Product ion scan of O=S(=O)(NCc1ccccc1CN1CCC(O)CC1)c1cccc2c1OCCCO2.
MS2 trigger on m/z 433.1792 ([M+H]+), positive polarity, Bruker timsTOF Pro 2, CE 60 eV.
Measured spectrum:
+++, >30%: 118.0655	107.0132	105.0704
++, 5-30%: 204.1389	167.0854	121.0653	121.0286	117.0578	103.0546	93.0705	91.0547	79.0547	77.0389
+, <5%: 268.1332	165.0701	93.0342
Ion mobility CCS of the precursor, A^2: 197.6
